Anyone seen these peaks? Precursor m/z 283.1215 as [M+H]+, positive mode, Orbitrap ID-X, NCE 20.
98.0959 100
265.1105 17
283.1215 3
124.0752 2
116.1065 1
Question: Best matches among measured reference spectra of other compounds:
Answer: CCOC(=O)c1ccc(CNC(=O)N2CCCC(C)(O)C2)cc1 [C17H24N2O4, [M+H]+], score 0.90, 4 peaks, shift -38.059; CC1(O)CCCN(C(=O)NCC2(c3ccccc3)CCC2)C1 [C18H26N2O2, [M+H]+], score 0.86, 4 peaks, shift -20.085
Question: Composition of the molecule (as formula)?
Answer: C14H19ClN2O2
Question: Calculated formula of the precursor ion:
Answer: C14H20ClN2O2+
Question: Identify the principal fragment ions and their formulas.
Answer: 265.1105 C14H18ClN2O+; 98.0959 C6H12N+
Question: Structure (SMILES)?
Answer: CCC1(O)CCN(C(=O)NCc2cccc(Cl)c2)C1
